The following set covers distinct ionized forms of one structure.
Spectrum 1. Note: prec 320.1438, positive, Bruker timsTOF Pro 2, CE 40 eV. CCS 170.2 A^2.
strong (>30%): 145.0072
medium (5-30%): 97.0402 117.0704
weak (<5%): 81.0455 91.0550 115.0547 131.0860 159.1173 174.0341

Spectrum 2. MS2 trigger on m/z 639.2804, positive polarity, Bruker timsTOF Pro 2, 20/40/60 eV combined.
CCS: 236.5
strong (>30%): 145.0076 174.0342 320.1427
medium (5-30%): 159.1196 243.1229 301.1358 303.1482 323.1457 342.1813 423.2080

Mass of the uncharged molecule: 319.1365 from 320.1438 as [M+H]+, 319.1366 from 639.2804 as [2M+H]+.
{"formula": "C16H21N3O2S", "fragments": "from the [2M+H]+ precursor, 320.1427 C16H22N3O2S+; 145.0076 C4H5N2O2S+", "smiles": "Cn1cc(S(=O)(=O)N2CCC(c3ccccc3)C2(C)C)cn1"}
